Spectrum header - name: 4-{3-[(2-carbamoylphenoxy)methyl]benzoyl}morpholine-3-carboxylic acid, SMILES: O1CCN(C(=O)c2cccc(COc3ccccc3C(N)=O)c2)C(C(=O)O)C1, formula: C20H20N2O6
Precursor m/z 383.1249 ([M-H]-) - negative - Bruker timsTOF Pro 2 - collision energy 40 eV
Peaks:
# mz,Height,assignment
136.040,100,C7H6NO2-
270.078,45,
183.082,28,C13H11O-
219.115,25,
134.037,18,C8H6O2-
227.071,14,
118.030,11,C7H4NO-
120.045,11,C7H6NO-
226.089,7,C14H12NO2-
150.056,6,C8H8NO2-
149.049,6,C8H7NO2-
93.035,3,C6H5O-
CCS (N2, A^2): 184.6
